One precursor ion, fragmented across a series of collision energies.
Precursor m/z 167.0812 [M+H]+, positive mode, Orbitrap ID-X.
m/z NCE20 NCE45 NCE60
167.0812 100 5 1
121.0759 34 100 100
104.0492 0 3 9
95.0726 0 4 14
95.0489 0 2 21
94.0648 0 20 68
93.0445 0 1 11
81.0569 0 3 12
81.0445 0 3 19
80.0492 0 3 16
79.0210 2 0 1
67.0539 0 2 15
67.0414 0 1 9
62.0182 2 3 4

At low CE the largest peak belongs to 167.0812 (C8H11N2O2+); by high CE, 121.0759 (C7H9N2+) is largest.
FRAGMENTS: 121.0759 C7H9N2+, 94.0648 C6H8N+, 93.0445 C5H5N2+, 81.0445 C4H5N2+, 80.0492 C5H6N+, 67.0539 C5H7+
FORMULA: C8H10N2O2
SMILES: O=C(O)C1CCCc2[nH]ncc21
NAME: 4,5,6,7-tetrahydro-1H-indazole-4-carboxylic acid
